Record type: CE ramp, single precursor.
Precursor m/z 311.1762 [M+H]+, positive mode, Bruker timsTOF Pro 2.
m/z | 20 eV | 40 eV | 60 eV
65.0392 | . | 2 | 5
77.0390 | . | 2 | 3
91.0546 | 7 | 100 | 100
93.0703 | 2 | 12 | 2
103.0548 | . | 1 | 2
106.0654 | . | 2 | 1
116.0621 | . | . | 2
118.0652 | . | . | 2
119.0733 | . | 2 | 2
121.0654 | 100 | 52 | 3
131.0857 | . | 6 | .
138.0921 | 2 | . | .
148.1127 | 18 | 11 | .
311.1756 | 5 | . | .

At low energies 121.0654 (C8H9O+) dominates the spectrum; 91.0546 (C7H7+) does so at high energies.
Q: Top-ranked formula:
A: C19H22N2O2
Q: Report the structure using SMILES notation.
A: COc1ccccc1CNC(=O)NCC1(c2ccccc2)CC1
Q: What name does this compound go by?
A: 1-[(2-methoxyphenyl)methyl]-3-[(1-phenylcyclopropyl)methyl]urea
